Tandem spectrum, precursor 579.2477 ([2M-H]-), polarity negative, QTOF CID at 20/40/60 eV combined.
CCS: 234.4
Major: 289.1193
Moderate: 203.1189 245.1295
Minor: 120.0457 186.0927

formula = C15H18N2O4
fragments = 289.1193 C15H17N2O4-, 245.1295 C14H17N2O2-, 203.1189 C12H15N2O-
smiles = CC(=O)NC1CCCN(C(=O)c2ccc(C(=O)O)cc2)C1
